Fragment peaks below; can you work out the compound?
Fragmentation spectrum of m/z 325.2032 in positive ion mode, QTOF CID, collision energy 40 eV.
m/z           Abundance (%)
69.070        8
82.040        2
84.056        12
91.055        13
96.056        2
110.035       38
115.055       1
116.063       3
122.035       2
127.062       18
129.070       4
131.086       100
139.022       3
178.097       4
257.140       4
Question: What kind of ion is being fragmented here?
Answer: [M+H]+
Question: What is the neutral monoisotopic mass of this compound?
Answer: 324.1950
Question: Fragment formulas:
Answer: 257.140 C14H17N4O+, 131.086 C10H11+, 129.070 C10H9+, 127.062 C4H7N4O+, 110.035 C4H4N3O+, 91.055 C7H7+, 84.056 C3H6N3+, 69.070 C5H9+
Question: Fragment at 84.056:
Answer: C3H6N3+
Question: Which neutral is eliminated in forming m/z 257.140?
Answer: C5H8
Question: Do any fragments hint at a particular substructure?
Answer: 91.055 = benzyl/tropylium
Question: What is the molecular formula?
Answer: C19H24N4O
Question: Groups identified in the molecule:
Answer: urea, benzene ring, pyrazole
Question: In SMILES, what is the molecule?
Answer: CC(C1CC1)n1cc(NC(=O)NC2CCc3ccccc3C2)cn1
